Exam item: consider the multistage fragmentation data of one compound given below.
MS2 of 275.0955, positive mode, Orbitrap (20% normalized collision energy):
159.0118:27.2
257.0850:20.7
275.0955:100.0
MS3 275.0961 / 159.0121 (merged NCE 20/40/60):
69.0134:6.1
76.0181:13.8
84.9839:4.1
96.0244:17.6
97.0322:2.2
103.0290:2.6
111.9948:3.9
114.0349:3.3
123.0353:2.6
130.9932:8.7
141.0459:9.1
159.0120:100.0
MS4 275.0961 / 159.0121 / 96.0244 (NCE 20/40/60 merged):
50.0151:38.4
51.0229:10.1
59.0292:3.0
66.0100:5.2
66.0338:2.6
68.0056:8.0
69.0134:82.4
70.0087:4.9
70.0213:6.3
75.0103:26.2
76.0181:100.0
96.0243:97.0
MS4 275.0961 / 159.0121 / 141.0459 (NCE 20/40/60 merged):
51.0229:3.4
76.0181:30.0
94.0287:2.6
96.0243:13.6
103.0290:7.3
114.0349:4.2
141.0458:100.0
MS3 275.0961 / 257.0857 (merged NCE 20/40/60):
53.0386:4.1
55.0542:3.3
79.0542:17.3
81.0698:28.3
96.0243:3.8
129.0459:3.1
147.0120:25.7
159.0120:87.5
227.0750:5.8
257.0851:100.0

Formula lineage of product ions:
C12H17ClFN2O2+, minus C6H12O2 gives C6H5ClFN2+, minus CH2ClN gives C5H3FN+
C12H17ClFN2O2+, minus H2O gives C12H15ClFN2O+
Adduct	[M+H]+
Formula	C12H16ClFN2O2
Smiles	OC1(CCNc2c(F)cncc2Cl)CCOCC1
